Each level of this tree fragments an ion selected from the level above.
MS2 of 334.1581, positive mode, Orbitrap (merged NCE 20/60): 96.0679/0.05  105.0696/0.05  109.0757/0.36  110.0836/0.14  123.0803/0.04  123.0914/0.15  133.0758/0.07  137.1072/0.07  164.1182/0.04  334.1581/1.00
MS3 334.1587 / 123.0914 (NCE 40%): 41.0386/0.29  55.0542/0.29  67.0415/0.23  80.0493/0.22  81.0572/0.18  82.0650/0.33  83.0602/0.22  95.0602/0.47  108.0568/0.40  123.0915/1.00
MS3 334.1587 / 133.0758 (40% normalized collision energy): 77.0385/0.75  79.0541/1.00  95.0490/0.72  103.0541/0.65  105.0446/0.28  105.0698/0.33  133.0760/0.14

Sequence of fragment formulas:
C17H24N3O2S+, minus C10H13NO2S gives C7H11N2+
C17H24N3O2S+, minus C9H15NO2S gives C8H9N2+
{"adduct": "[M+H]+", "formula": "C17H23N3O2S", "smiles": "c1cc(C)c(C)cc1S(=O)(=O)N1CCC(c2cncn2C)CC1"}
